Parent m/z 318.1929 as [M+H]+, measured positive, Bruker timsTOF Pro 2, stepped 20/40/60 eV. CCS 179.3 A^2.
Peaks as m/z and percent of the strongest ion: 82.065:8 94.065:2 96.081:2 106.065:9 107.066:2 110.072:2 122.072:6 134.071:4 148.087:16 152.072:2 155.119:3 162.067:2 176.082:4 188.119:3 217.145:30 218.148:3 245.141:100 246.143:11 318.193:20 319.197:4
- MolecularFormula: C16H23N5O2
- Predicted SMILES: Cc1c(-c2cc(CN3CCCC3C(=O)N(C)C)on2)cnn1C
